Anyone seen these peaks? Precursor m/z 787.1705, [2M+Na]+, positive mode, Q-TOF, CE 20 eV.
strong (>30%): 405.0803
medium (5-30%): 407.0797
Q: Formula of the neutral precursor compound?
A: C19H15FN4O2S
